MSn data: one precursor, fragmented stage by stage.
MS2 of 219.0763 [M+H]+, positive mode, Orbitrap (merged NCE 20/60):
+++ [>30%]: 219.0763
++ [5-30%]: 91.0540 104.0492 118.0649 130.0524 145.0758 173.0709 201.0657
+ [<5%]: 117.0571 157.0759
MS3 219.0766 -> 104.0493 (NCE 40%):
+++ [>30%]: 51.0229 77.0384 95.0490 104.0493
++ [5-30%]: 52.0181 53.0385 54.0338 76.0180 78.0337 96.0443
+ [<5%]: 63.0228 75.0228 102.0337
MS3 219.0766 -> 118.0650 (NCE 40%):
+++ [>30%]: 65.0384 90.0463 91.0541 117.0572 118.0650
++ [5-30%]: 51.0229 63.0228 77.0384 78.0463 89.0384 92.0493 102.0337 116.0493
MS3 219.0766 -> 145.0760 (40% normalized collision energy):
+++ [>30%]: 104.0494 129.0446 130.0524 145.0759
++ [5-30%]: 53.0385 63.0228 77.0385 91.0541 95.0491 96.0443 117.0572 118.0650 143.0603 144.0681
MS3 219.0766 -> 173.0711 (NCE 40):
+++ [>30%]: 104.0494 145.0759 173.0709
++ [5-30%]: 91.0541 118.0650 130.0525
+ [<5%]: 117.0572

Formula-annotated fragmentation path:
C11H11N2O3+ -(C2H2O3)-> C9H9N2+
C11H11N2O3+ -(CH2O2)-> C10H9N2O+
{"formula": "C11H10N2O3", "smiles": "Cc1ccc2c(=O)c(C(=O)O)cn(C)c2n1"}
